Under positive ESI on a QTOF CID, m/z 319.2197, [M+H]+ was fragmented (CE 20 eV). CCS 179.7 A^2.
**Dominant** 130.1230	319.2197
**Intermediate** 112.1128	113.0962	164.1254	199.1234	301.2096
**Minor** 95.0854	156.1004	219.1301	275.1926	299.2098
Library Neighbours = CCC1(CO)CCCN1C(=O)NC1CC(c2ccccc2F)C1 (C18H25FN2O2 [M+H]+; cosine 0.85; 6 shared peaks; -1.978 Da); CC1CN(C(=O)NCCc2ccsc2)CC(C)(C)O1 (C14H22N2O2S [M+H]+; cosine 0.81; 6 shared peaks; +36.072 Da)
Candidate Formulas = C17H32FO2P (+0.1 ppm), C11H26N8O3 (-1.1 ppm), C16H28F2N2O2 (+1.7 ppm), C19H30N2S (-1.7 ppm), C14H27F5N2 (+9.4 ppm); 14 CHNOPSFCl formulas within 10 ppm
Formula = C16H28F2N2O2
Fragments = 301.2096 C16H27F2N2O+, 275.1926 C14H25F2N2O+, 219.1301 C10H17F2N2O+, 164.1254 C8H16F2N+, 130.1230 C7H16NO+, 113.0962 C7H13O+, 112.1128 C7H14N+, 95.0854 C7H11+
Groups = urea
Smiles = CC1CC(CNC(=O)NC(C)C2CCC(F)(F)CC2)C(C)O1
